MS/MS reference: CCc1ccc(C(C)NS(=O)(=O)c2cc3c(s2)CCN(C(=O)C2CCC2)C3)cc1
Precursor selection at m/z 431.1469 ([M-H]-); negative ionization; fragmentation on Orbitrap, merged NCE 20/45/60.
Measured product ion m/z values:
63.9619 0.68 | 64.9699 0.02 | 97.0289 0.05 | 98.0608 0.08 | 109.0112 0.29 | 115.0396 0.06 | 123.0144 0.05 | 146.0968 0.68 | 192.0487 0.09 | 220.0796 0.46 | 234.0825 0.04 | 264.0706 0.03 | 284.0413 0.10 | 403.1146 0.06 | 431.1465 1.00
